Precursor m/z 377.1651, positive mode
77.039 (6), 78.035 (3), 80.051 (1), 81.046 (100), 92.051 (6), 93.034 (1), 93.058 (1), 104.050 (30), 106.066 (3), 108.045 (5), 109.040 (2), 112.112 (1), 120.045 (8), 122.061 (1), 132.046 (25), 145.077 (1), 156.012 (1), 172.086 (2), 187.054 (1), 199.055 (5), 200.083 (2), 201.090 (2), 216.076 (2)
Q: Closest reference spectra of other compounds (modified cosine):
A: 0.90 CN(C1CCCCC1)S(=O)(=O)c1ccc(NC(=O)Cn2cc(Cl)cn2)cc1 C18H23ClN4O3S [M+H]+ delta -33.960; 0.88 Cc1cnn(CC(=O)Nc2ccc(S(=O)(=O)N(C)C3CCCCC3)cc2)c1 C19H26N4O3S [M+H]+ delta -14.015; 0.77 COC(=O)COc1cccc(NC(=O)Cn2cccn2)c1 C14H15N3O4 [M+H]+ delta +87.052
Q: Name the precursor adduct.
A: [M+H]+
Q: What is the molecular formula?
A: C18H24N4O3S
Q: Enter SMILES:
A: CN(C1CCCCC1)S(=O)(=O)c1ccc(NC(=O)Cn2cccn2)cc1
Q: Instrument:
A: Bruker timsTOF Pro 2
Q: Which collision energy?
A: 60 eV
Q: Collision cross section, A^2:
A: 201.7
